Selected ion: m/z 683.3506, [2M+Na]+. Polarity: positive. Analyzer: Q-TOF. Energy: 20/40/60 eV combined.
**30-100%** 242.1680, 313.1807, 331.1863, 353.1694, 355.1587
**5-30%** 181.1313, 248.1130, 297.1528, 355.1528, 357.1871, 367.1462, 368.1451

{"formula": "C16H22N6O2", "rdbe": "9", "smiles": "Cn1ccc(N2CCCC(n3cc(CC4(O)CCC4)nn3)C2=O)n1"}
